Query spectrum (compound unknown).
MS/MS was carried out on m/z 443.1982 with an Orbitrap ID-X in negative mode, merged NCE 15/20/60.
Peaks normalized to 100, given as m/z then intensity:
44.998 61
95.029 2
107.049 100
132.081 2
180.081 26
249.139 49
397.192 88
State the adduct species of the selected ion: [M+HCOO]-
State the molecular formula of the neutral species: C23H27FN2O3
Structure, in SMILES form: Cc1cccc(OCC(=O)N2CCCC(C)(C(=O)NCc3cccc(F)c3)C2)c1
Name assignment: N-[(3-FLUOROPHENYL)METHYL]-3-METHYL-1-[2-(3-METHYLPHENOXY)ACETYL]PIPERIDINE-3-CARBOXAMIDE
